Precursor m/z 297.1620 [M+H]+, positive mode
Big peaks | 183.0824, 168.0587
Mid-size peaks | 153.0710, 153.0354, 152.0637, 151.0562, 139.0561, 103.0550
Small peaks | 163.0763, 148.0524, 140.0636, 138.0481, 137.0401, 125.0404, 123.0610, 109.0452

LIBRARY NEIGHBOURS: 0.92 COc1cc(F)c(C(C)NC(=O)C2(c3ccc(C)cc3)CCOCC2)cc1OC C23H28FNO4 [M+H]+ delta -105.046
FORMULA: C15H21FN2O3
PRECURSOR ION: C15H22FN2O3+
SMILES: C=C(C)CNC(=O)NC(C)c1cc(OC)c(OC)cc1F
INSTRUMENT: Bruker timsTOF Pro 2
COLLISION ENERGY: 40 eV
